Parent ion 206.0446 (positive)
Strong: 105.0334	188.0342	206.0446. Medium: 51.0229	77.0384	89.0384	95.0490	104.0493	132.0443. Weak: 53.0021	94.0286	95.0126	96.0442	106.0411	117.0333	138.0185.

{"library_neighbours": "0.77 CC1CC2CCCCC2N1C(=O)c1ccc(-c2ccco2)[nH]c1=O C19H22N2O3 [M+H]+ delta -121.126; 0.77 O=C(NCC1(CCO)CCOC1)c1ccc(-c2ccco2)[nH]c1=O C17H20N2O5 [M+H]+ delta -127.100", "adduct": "[M+H]+", "formula": "C10H7NO4", "precursor_ion": "C10H8NO4+", "class": "Organoheterocyclic compounds / Pyridines and derivatives", "smiles": "O=C(O)c1ccc(-c2ccco2)[nH]c1=O", "instrument": "Orbitrap ID-X, MSn scans merged into one pseudo-MS2", "collision_energy": "NCE 20/40/60 merged"}
